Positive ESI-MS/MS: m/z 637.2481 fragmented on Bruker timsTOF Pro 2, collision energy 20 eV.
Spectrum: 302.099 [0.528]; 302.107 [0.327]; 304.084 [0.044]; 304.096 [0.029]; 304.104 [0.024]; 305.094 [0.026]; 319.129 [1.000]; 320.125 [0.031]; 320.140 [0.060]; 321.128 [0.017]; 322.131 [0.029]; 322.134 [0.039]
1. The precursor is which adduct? [2M+H]+
2. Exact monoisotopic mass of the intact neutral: 318.1202
3. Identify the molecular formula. C17H19FN2OS
